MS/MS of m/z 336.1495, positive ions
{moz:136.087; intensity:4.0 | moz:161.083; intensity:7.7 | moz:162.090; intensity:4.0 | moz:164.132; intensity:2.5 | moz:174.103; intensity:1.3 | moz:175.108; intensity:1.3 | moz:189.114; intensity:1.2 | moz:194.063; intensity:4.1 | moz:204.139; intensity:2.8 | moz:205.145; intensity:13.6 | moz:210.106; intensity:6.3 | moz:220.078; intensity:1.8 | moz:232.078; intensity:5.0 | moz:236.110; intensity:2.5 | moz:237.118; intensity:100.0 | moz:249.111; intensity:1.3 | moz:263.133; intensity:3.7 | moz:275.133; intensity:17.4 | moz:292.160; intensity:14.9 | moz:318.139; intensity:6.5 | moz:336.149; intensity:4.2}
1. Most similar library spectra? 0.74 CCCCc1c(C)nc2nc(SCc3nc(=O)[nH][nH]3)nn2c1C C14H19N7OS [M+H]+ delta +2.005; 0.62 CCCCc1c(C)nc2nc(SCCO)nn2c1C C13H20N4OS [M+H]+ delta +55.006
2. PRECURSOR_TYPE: [M+H]+
3. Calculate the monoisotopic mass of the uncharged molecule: 335.1416
4. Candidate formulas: C10H24F2N3O5P (+0.2 ppm), C15H21N5O2S (+1.9 ppm), C12H25N5O2S2 (-8.2 ppm), C12H23Cl2N7 (+9.0 ppm); 48 CHNOPSFCl formulas within 10 ppm
5. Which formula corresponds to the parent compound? C15H21N5O2S
6. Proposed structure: CCCCc1c(C)nc2nc(SCC3CNC(=O)O3)nn2c1C
7. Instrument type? Bruker timsTOF Pro 2
8. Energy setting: 40 eV
9. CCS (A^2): 177.8
